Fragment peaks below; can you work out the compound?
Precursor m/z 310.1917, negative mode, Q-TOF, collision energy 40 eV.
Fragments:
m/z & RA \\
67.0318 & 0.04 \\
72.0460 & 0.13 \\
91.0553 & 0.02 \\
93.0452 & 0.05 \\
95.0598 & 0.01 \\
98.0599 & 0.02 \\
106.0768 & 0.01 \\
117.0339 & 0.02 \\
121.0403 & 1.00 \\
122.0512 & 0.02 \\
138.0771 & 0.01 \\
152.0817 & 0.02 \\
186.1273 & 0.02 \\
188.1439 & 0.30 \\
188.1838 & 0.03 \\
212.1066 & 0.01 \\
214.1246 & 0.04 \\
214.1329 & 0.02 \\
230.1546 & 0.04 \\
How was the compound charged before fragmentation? [M-H]-
Identify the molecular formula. C19H25N3O
Key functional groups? amide, benzene ring, imidazole
Top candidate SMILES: CN(C(=O)CCc1c[nH]cn1)C1CCCC1Cc1ccccc1
